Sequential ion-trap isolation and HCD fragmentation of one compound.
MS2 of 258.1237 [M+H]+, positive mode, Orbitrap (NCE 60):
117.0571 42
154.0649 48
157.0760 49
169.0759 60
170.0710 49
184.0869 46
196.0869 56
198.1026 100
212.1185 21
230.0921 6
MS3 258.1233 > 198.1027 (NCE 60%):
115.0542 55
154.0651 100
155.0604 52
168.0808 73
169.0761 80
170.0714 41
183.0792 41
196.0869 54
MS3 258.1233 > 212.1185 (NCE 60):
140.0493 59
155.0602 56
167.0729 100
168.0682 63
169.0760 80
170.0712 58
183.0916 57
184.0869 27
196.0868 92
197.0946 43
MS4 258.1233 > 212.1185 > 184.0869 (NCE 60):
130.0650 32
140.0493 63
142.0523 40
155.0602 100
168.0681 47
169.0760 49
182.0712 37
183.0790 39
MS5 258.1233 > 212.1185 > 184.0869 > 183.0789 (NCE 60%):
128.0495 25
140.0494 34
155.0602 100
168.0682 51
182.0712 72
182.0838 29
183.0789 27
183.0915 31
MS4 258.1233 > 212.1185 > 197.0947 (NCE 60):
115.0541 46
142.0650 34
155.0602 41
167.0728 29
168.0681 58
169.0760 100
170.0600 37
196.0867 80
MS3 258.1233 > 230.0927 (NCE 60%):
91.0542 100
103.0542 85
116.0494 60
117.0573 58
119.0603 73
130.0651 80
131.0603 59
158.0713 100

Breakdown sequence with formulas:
C14H16N3O2+ -(C2H4O2)-> C12H12N3+
C14H16N3O2+ -(CH2O2)-> C13H14N3+ -(C2H4)-> C11H10N3+ -(H)-> C11H9N3+
C14H16N3O2+ -(CH2O2)-> C13H14N3+ -(CH3)-> C12H11N3+
C14H16N3O2+ -(C2H4)-> C12H12N3O2+
Molecular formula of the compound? C14H15N3O2. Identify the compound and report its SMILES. Cn1nc(C2CC2)c2c(C(=O)O)cc(C3CC3)nc21.
